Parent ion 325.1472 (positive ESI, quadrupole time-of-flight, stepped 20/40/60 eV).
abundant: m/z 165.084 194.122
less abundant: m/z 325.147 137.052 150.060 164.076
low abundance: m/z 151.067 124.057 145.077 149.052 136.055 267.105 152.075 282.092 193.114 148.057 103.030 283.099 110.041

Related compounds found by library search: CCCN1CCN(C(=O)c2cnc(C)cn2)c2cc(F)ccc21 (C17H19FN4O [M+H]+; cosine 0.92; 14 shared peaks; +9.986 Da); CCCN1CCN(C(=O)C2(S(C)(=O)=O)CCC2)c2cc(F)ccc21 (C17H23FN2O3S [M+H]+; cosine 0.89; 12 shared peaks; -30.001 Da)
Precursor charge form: [M+H]+
Which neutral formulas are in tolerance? C15H26F2OS2 (+1.9 ppm), C18H20N4S (-2.9 ppm), C18H17FN4O (+4.0 ppm), C10H21FN6O3S (+6.0 ppm), C17H25ClN2S (-8.6 ppm); 44 CHNOPSFCl formulas within 10 ppm
Candidate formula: C18H17FN4O
Main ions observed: 194.122 C11H15FN2+; 165.084 C9H10FN2+; 150.060 C8H7FN2+
Anyone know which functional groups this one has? amide, aniline nitrogen, nitrile, benzene ring, pyridine, aryl fluoride
Assigned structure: CCCN1CCN(C(=O)c2ccc(C#N)cn2)c2cc(F)ccc21
Structure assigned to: 6-(7-fluoro-4-propyl-1,2,3,4-tetrahydroquinoxaline-1-carbonyl)pyridine-3-carbonitrile
